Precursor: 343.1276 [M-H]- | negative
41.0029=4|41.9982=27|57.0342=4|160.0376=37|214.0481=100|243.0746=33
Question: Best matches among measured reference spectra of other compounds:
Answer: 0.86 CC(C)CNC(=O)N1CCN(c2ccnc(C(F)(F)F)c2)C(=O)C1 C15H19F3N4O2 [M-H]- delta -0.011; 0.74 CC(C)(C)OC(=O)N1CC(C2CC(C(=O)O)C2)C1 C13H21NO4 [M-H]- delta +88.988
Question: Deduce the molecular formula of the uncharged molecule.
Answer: C16H19F3N2O3
Question: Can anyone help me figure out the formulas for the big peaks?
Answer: 243.0746 C11H10F3N2O-; 214.0481 C10H7F3NO-; 160.0376 C7H5F3N-
Question: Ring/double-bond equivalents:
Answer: 7
Question: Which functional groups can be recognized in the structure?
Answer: amide; carbamate; benzene ring; trifluoromethyl
Question: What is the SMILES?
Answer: c1c(NC(=O)C2CN(C(=O)OC(C)(C)C)C2)cccc1C(F)(F)F
Question: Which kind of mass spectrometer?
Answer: Orbitrap ID-X
Question: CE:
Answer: NCE 60
